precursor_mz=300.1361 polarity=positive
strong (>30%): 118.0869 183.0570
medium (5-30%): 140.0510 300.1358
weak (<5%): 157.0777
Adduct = [M+H]+
Candidate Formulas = C15H22ClNO3 (0.0 ppm), C8H22ClN7OS (-2.3 ppm), C13H18FN3O4 (+2.3 ppm), C16H17N3O3 (+6.1 ppm); 30 CHNOPSFCl formulas within 10 ppm
Formula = C13H18FN3O4
Fragments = 183.0570 C8H8FN2O2+, 140.0510 C7H7FNO+, 118.0869 C5H12NO2+
Groups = alcohol, methoxy, urea, pyridine, pyrrolidine, aryl fluoride
Smiles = COc1ccnc(CNC(=O)N2CC(O)CC2CO)c1F
Instrument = Bruker timsTOF Pro 2
Collision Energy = 20 eV
Ccs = 165.8
